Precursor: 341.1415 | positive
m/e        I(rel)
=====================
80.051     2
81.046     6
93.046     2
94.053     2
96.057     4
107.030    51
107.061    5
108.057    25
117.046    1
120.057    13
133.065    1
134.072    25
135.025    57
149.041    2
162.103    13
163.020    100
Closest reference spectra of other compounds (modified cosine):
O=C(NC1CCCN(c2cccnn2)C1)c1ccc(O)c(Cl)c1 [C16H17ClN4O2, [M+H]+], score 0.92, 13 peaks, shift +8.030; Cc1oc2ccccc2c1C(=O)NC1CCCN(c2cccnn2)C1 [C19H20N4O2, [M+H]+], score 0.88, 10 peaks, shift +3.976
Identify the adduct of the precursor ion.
[M+H]+
Which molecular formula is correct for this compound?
C18H17FN4O2
Write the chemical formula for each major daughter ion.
163.020 C9H4FO2+, 135.025 C8H4FO+, 107.030 C7H4F+
What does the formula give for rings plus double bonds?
12
Functional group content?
amide; benzene ring; piperidine; furan; aryl fluoride
What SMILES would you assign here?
O=C(NC1CCCN(c2cccnn2)C1)c1cc(F)cc2ccoc12
Instrument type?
Bruker timsTOF Pro 2
CE:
60 eV
CCS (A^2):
176.5
